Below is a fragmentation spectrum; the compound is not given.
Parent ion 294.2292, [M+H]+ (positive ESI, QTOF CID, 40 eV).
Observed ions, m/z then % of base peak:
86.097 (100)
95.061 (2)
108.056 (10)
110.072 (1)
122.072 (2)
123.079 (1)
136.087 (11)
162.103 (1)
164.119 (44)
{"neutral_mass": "293.2216", "fragments": "164.119 C9H14N3+; 136.087 C7H10N3+; 108.056 C5H6N3+; 86.097 C5H12N+", "formula": "C15H27N5O", "groups": "amide; tertiary amine; piperidine; pyrazole", "smiles": "CCN(CC)CC(=O)NC1CCCN(c2cnn(C)c2)C1"}
